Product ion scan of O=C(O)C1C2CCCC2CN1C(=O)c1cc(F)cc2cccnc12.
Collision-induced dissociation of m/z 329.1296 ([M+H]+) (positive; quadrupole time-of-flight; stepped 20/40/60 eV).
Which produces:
>30%: 329.1301 [C18H18FN2O3+],283.1253 [C17H16FN2O+],174.0363 [C10H5FNO+],146.0411 [C9H5FN+] | 5-30%: 126.0345,110.0973 [C7H12N+] | <5%: 192.0460,154.0407
